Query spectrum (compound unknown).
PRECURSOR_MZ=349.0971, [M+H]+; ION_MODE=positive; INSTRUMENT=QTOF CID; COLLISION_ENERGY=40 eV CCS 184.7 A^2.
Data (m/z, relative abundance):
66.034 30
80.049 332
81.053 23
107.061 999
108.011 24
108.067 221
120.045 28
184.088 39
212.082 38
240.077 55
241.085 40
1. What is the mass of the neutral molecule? 348.0892
2. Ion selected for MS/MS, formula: C15H17N4O4S+
3. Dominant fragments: 240.077 C13H10N3O2+; 212.082 C12H10N3O+; 184.088 C11H10N3+; 107.061 C6H7N2+
4. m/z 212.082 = C12H10N3O+
5. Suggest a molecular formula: C15H16N4O4S
6. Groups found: sulfonamide, benzene ring
7. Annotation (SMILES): Cc1cnc(Cn2c(=O)oc3cc(S(=O)(=O)N(C)C)ccc32)cn1
